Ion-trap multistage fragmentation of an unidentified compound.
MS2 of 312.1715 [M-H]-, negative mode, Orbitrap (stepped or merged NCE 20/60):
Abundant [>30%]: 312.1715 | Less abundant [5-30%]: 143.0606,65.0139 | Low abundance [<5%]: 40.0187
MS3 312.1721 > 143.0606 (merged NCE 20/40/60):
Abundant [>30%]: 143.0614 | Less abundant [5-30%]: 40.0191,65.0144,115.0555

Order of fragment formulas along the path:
C18H22N3O2- -(C9H15NO2)-> C9H7N2-
FORMULA	C18H23N3O2
SMILES	COCCC1CCN(C(=O)c2cc(-c3ccccc3)n[nH]2)CC1
NAME	4-(2-METHOXYETHYL)-1-(3-PHENYL-1H-PYRAZOLE-5-CARBONYL)PIPERIDINE
